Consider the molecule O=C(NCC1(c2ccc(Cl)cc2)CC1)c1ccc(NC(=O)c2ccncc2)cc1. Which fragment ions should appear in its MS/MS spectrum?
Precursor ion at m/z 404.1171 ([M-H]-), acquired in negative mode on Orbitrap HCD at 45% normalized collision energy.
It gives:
high at m/z 41.9983 [CNO-] 92.0504 [C6H6N-] 161.0354 [C8H5N2O2-] 196.0638 197.0716 [C12H9N2O-] 240.0774 [C13H10N3O2-] 252.0773 [C14H10N3O2-] 325.0743 [C18H14ClN2O2-] 404.1163 [C23H19ClN3O2-].
mid at m/z 118.0297 [C7H4NO-] 122.0246 151.0317 [C9H8Cl-] 178.0426 [C10H9ClN-] 206.0373 [C11H9ClNO-] 210.0794 282.0683 [C17H13ClNO-].
